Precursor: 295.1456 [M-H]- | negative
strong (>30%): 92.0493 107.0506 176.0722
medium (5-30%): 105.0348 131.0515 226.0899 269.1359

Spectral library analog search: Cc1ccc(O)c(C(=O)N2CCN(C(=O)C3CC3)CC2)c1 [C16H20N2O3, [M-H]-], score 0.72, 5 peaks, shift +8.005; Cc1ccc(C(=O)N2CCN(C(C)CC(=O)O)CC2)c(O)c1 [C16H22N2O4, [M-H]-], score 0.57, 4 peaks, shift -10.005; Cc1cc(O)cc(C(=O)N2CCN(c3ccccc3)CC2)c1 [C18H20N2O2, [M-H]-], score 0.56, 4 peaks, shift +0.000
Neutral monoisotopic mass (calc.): 296.1525
Formulas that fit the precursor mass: C18H20N2O2 (+1.3 ppm), C15H21FN2O3 (-2.5 ppm), C10H25ClN6S (-7.1 ppm), C14H26ClFO3 (-8.7 ppm); 24 CHNOPSFCl formulas within 10 ppm
Q: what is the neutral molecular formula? C18H20N2O2
Precursor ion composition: C18H19N2O2-
Assign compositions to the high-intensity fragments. 176.0722 C10H10NO2-; 107.0506 C7H7O-; 92.0493 C6H6N-
Structure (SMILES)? N1(c2ccccc2)CCN(C(=O)c2cc(C)ccc2O)CC1
Which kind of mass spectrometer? Bruker timsTOF Pro 2
Which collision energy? 40 eV
Collision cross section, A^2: 177.1
